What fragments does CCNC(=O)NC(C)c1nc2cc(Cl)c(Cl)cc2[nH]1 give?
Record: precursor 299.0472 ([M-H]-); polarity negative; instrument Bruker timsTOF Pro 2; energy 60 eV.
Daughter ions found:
ABUNDANT:
210.9838,177.0100
LESS ABUNDANT:
184.9678,140.0245,148.9912,113.0143,175.0062,228.0099,176.0139,141.0321
